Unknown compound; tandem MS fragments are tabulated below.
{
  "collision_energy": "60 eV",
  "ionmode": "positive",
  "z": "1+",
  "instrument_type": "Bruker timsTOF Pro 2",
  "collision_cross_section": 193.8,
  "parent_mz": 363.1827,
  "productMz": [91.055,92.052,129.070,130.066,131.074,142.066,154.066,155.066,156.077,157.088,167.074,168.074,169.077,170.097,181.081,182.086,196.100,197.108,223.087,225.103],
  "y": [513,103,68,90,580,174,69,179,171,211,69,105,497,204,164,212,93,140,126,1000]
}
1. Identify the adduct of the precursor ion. [M+H]+
2. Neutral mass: 362.1743
3. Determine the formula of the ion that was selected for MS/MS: C21H23N4O2+
4. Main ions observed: 225.103 C14H13N2O+, 223.087 C14H11N2O+, 197.108 C13H13N2+, 196.100 C13H12N2+, 182.086 C12H10N2+, 169.077 C11H9N2+, 167.074 C12H9N+, 91.055 C7H7+
5. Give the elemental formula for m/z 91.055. C7H7+
6. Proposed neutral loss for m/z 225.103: C7H10N2O
7. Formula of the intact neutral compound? C21H22N4O2
8. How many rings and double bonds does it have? 13
9. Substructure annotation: amide; methoxy; benzene ring; pyridine; pyrazole
10. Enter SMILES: n1c(C)ccc(OC)c1NC(=O)c1nn(-c2ccc(C)cc2)c2c1CCC2
